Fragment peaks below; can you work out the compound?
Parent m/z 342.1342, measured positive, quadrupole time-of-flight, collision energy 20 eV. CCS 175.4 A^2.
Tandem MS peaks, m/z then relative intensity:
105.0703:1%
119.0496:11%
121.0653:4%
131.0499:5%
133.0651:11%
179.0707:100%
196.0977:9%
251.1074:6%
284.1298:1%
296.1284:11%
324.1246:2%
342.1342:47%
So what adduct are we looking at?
[M+H]+
Candidate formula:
C19H19NO5
What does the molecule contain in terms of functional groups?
carboxylic acid; amide; benzene ring
Proposed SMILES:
O=C(O)COc1ccc(CCNC(=O)C2Cc3ccccc3O2)cc1
Compound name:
2-(4-{2-[(2,3-dihydro-1-benzofuran-2-yl)formamido]ethyl}phenoxy)acetic acid
